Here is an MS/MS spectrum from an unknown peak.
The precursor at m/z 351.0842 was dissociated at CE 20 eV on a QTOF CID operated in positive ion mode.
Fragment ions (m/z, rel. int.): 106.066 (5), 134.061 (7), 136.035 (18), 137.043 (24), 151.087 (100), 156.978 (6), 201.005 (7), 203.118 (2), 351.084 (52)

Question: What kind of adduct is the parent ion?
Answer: [M+H]+
Question: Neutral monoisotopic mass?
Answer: 350.0759
Question: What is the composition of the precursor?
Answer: C16H19N2O3S2+
Question: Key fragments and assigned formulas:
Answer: 201.005 C8H9O2S2+, 156.978 C6H5OS2+, 151.087 C8H11N2O+, 137.043 C8H9S+, 136.035 C8H8S+, 134.061 C8H8NO+, 106.066 C7H8N+
Question: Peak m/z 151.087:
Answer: C8H11N2O+
Question: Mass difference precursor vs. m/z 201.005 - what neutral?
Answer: C8H10N2O
Question: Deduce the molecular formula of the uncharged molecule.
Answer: C16H18N2O3S2
Question: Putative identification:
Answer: 6-ethyl-N-[(2S,4S)-2-methyl-1,1-dioxo-2H,3H,4H-1lambda6-thieno[2,3-b]thiopyran-4-yl]pyridine-2-carboxamide
Question: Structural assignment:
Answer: CCc1cccc(C(=O)NC2CC(C)S(=O)(=O)c3sccc32)n1
